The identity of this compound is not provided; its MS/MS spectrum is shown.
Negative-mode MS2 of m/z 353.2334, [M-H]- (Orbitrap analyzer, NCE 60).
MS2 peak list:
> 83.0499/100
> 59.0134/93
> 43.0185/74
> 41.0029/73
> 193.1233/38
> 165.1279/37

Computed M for [M-H]-: 353.2334 + 1.0073 = 354.2407
The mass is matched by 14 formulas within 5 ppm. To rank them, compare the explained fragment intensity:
C20H34O5 +0.1 ppm, 100%
C14H35N4O4P +3.1 ppm, 91%
C18H36F2O2S +0.8 ppm, 82%
Note: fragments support C20H34O5 best. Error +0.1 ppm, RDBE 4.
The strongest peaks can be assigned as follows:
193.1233 C12H17O2-, loss of C8H16O3
165.1279 C11H17O-, loss of C9H16O4
83.0499 C5H7O-, loss of C15H26O4
59.0134 C2H3O2-, loss of C18H30O3; acetate or sugar cross-ring ion
43.0185 C2H3O-, loss of C18H30O4
41.0029 C2HO-, loss of C18H32O4
Structural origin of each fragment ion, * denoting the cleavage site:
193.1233 *C=CC1C(O)CC(O)C1CC=CCC*
83.0499 *C=CC(O)CC*
59.0134 *CC(=O)O
Assigned: (Z)-7-[(1R,3R,5S)-3,5-dihydroxy-2-[(E,3S)-3-hydroxyoct-1-enyl]cyclopentyl]hept-5-enoic acid / C20H34O5 / CCCCCC(O)C=CC1C(O)CC(O)C1CC=CCCCC(=O)O
To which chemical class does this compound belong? Lipids and lipid-like molecules > Fatty Acyls > Eicosanoids
Known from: Larix sibirica, Homo sapiens, Allium sativum, Allium cepa and 1 more
